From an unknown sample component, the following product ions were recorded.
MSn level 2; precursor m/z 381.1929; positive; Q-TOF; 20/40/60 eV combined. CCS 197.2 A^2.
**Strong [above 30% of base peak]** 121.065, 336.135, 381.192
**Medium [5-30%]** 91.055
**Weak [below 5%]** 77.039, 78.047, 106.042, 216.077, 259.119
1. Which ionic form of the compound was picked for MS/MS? [M+H]+
2. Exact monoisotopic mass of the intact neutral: 380.1848
3. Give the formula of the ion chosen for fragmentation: C21H25N4O3+
4. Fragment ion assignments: 336.135 C19H18N3O3+; 121.065 C8H9O+; 91.055 C7H7+; 77.039 C6H5+
5. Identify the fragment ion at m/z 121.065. C8H9O+
6. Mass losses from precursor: C2H7N (dimethylamine or ethylamine) to 336.135
7. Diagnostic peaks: 91.055 = benzyl/tropylium; 77.039 = phenyl
8. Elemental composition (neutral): C21H24N4O3
9. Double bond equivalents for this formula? 12
10. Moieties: amide, methoxy, tertiary amine, benzene ring, pyridine
11. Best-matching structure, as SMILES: COc1cccc(CN(CCN(C)C)C(=O)c2cc(-c3cccnc3)on2)c1
